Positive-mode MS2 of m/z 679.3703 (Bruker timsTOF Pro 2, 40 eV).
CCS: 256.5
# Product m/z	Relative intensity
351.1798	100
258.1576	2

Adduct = [2M+Na]+
Neutral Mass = 328.1899
Formula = C18H24N4O2
Precursor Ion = C36H48N8NaO4+
Rdbe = 9
Groups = amide
Smiles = O=C(NCC(NC(=O)c1ccc[nH]1)C1CCCCC1)c1ccc[nH]1
Name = N-{1-cyclohexyl-2-[(1H-pyrrol-2-yl)formamido]ethyl}-1H-pyrrole-2-carboxamide
